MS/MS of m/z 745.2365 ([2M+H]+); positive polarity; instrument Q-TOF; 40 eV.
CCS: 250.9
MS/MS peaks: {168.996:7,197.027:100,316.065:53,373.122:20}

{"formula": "C19H20N2O4S", "name": "N-[3-(cyclopropylcarbamoyl)phenyl]-2-(ethanesulfonyl)benzamide", "smiles": "CCS(=O)(=O)c1ccccc1C(=O)Nc1cccc(C(=O)NC2CC2)c1"}
